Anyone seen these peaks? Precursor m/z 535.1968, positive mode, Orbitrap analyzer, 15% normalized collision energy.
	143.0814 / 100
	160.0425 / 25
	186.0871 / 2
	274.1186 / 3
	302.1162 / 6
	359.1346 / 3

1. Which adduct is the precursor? [M+NH4]+
2. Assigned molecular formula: C23H27N5O7S
3. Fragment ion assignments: 274.1186 C14H16N3O3+, 160.0425 C6H10NO2S+, 143.0814 C6H11N2O2+
4. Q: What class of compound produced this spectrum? Organic acids and derivatives > Carboxylic acids and derivatives > Amino acids, peptides, and analogues
5. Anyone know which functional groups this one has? carboxylic acid; amide; lactam; imide; urea; thioether; benzene ring
6. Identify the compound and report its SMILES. O=C1C(NC(=O)C(NC(=O)N2CCN(CC)C(=O)C2=O)c2ccccc2)C2SC(C)(C)C(C(=O)O)N12
7. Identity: piperacillin
